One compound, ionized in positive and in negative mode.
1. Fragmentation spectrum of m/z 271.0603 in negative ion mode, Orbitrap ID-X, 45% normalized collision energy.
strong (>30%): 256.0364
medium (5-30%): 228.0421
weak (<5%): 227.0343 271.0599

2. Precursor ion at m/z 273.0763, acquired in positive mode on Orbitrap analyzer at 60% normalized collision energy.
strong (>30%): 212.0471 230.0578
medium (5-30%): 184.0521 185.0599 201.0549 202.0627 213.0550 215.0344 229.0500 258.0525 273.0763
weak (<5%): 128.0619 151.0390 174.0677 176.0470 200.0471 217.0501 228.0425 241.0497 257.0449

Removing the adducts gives 272.0676 from 271.0603 as [M-H]-; 272.0690 from 273.0763 as [M+H]+.
What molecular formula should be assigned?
C15H12O5
Interpreted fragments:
from the [M+H]+ precursor, 258.0525 C14H10O5+, 230.0578 C13H10O4+, 229.0500 C13H9O4+, 213.0550 C13H9O3+, 212.0471 C13H8O3+
Ontology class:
Organoheterocyclic compounds > Benzopyrans > 1-benzopyrans
Biosynthetic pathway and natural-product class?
Polyketides; Xanthones; Methyl xanthones
Compound:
Griseoxanthone C
Best-matching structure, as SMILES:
Oc1cc(OC)cc2oc3cc(O)cc(C)c3c(=O)c12
Identify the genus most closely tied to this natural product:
Penicillium
